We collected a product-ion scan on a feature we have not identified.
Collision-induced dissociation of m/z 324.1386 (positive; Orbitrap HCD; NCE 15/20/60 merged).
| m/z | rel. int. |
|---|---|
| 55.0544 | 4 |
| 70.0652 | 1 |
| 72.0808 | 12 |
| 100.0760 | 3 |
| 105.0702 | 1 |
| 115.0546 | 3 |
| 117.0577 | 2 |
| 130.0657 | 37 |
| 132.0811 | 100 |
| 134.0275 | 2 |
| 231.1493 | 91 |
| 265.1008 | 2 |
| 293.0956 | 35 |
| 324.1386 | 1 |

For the [M+H]+ case the neutral comes to 324.1386 - 1.0073 = 323.1313 Da.
Entry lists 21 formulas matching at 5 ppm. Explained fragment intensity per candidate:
C15H19ClFN5 +0.1 ppm, 86%
C11H20F2N5O2P -2.9 ppm, 87%
C15H21N3O3S +3.0 ppm, 100%
C13H18FN7S -4.7 ppm, 86%
m/z 265.1008 fits C15H21N3O3S (as C13H17N2O2S+) and rules out C11H20F2N5O2P.
The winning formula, C15H21N3O3S, shows a +3.0 ppm deviation and RDBE 7.
The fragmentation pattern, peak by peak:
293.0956 C14H17N2O3S+, loss of methylamine (CH5N)
231.1493 C14H19N2O+, loss of CH3NO2S
132.0811 C9H10N+, loss of C6H12N2O3S
130.0657 C9H8N+, loss of C6H14N2O3S
72.0808 C4H10N+, loss of C11H12N2O3S
Candidate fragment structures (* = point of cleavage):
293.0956 *S(=O)(=O)N1Cc2ccccc2CC1C(=O)N1CCCC1
231.1493 *N1Cc2ccccc2CC1C(=O)N1CCCC1
132.0811 *C1Cc2ccccc2CN1*
130.0657 *C1Cc2ccccc2CN1*
Final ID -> CNS(=O)(=O)N1Cc2ccccc2CC1C(=O)N1CCCC1 | C15H21N3O3S
